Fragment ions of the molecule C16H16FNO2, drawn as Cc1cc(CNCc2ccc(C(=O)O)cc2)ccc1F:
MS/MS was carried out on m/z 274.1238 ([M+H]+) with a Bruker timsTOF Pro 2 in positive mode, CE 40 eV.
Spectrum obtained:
- BIG PEAKS (above 30% of base peak): 123.061 [C8H8F+]
- MID-SIZE PEAKS (5-30%): 103.054 [C8H7+]; 77.039 [C6H5+]
- SMALL PEAKS (below 5%): 97.045 [C6H6F+]
